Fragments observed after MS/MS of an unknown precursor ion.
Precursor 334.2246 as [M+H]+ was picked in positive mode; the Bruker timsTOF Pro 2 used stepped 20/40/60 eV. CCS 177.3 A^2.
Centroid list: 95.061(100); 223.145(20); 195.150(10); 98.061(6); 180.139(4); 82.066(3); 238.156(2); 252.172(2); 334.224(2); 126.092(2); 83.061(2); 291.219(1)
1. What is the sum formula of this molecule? C17H27N5O2
2. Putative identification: N-[(1-methyl-1H-pyrazol-4-yl)methyl]-4-[2-oxo-2-(pyrrolidin-1-yl)ethyl]piperidine-1-carboxamide
3. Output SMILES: Cn1cc(CNC(=O)N2CCC(CC(=O)N3CCCC3)CC2)cn1
